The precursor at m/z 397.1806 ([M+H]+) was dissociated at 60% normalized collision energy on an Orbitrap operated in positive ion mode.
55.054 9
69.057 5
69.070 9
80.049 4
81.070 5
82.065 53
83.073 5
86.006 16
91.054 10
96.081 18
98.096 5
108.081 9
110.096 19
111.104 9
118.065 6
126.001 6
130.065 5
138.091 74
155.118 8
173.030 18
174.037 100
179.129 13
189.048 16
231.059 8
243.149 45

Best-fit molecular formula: C20H24N6OS. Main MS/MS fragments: 243.149 C15H19N2O+; 189.048 C10H9N2S+; 174.037 C10H8NS+; 173.030 C10H7NS+; 138.091 C8H12NO+; 110.096 C7H12N+; 96.081 C6H10N+; 82.065 C5H8N+. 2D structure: O=C(CN1CCC(Cn2ccnn2)CC1)NC(c1ccccc1)c1nccs1.
